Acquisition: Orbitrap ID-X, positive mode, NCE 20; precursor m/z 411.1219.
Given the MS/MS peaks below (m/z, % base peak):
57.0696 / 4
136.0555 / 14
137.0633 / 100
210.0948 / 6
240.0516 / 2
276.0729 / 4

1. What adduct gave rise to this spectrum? [M+H]+
2. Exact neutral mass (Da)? 410.1134
3. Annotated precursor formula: C19H24FN2O3S2+
4. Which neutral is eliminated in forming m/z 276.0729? C8H6FN
5. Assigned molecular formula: C19H23FN2O3S2
6. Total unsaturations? 9
7. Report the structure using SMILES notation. CC(C)(C)C(=O)NCCc1ccc(S(=O)(=O)N2CCc3cc(F)ccc32)s1
